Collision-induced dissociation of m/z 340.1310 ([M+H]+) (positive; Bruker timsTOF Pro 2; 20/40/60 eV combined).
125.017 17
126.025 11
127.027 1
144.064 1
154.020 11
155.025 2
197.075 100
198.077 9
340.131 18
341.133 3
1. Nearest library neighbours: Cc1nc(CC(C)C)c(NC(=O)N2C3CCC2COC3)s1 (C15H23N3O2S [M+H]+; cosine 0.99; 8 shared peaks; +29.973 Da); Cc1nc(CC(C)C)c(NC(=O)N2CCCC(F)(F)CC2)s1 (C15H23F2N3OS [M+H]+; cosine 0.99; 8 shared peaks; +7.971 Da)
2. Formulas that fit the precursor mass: C13H20F3N3O2S (+2.6 ppm), C13H15F2N7O2 (-5.3 ppm), C18H17N3O4 (+5.4 ppm), C10H18F5N3O4 (+5.8 ppm), C10H22Cl2F3N5 (+9.7 ppm); 64 CHNOPSFCl formulas within 10 ppm
3. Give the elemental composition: C13H20F3N3O2S
4. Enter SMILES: Cc1nc(CC(C)C)c(NC(=O)N(C)CC(O)C(F)(F)F)s1
5. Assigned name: 3-methyl-1-[2-methyl-4-(2-methylpropyl)-1,3-thiazol-5-yl]-3-(3,3,3-trifluoro-2-hydroxypropyl)urea
